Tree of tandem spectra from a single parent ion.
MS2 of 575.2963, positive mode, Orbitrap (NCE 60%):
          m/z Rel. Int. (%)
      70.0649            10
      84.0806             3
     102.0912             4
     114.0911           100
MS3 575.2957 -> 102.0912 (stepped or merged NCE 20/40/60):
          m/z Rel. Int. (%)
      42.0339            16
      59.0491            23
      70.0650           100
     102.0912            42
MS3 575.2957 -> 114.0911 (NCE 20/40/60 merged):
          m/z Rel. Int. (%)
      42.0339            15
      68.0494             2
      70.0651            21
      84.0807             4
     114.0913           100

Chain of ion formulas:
C30H43N2O9+ -(C25H31NO8)-> C5H12NO+
C30H43N2O9+ -(C24H31NO8)-> C6H12NO+
Ion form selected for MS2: [M+H]+. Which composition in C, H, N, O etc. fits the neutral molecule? C30H42N2O9. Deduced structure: CCc1c(O)cc(O)c(C(=O)c2ccc(OCCN3CCOCC3)c(OC)c2)c1CC(=O)N(CCOC)CCOC.
